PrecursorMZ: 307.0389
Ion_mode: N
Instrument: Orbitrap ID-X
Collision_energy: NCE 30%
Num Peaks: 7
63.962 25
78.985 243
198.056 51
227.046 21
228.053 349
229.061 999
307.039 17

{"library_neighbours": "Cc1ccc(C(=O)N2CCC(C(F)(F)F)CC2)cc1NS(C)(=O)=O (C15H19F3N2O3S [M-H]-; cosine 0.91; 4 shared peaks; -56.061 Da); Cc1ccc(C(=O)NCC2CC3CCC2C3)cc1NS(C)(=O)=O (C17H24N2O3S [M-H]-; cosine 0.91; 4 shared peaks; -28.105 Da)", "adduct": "[M-H]-", "candidate_formulas": "C11H14F2N2O2S2 (-1.0 ppm), C13H12N2O5S (-1.7 ppm), C9H8F4N6S (-1.8 ppm), C14H13FN2OS2 (+2.7 ppm), C9H15ClF2O7 (-4.1 ppm); 42 CHNOPSFCl formulas within 5 ppm", "formula": "C13H12N2O5S", "fragments": "229.061 C12H9N2O3-, 228.053 C12H8N2O3-, 198.056 C12H8NO2-, 78.985 CH3O2S-", "class": "Benzenoids > Benzene and substituted derivatives > Diphenylethers", "smiles": "CS(=O)(=O)Nc1ccc([N+](=O)[O-])cc1Oc1ccccc1", "name": "nimesulide"}
